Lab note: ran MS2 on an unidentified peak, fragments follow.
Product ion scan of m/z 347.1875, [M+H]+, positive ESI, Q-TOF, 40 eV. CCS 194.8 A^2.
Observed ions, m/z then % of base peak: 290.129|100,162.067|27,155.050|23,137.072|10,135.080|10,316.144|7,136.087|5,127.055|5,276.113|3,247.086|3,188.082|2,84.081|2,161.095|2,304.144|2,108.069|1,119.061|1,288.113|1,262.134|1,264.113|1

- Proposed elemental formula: C21H22N4O
- Resolved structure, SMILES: CN1CCN(c2ccc(NC(=O)c3cccc4ccccc34)cn2)CC1
